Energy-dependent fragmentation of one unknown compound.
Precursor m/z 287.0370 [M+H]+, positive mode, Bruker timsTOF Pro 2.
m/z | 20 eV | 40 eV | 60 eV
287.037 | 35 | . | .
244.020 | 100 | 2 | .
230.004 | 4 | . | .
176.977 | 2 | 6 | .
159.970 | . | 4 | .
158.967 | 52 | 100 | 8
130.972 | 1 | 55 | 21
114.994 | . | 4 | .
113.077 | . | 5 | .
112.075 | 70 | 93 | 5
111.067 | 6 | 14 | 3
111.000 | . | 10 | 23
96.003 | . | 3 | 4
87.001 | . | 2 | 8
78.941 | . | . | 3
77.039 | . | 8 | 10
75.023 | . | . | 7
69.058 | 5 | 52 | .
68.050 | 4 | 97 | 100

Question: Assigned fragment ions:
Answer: 158.967 C6H4ClOS+, 130.972 C5H4ClS+, 111.067 C4H7N4+, 111.000 C6H4Cl+
Question: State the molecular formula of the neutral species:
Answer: C10H11ClN4O2S
Question: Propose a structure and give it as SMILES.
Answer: CC(c1nnnn1C)S(=O)(=O)c1cccc(Cl)c1
